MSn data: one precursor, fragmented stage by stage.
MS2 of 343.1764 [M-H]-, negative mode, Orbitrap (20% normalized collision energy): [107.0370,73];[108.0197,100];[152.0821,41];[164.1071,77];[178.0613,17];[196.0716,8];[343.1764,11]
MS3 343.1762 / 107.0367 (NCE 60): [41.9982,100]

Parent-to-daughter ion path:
C18H23N4O3-, minus C14H20O3 gives C4H3N4-
Q: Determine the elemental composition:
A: C18H24N4O3
Q: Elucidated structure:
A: CCCCOc1ccc(NC(=O)Nc2cnn(C3CCOC3)c2)cc1
